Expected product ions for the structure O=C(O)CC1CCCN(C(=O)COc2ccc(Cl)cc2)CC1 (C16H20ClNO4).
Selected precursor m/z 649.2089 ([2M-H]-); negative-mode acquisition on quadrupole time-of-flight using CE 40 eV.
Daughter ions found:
324.1014 100
222.1048 14
126.9965 9
